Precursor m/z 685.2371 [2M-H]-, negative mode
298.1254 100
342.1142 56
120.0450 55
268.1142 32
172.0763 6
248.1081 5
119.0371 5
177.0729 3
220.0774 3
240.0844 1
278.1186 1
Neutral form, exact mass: 343.1220. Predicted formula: C19H18FNO4. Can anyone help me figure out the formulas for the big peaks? 342.1142 C19H17FNO4-, 298.1254 C18H17FNO2-, 120.0450 C7H6NO-. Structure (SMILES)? O=C(O)c1cccc(C(=O)NC2(c3cccc(F)c3)CCOCC2)c1. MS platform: Bruker timsTOF Pro 2. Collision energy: 60 eV. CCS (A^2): 256.2.
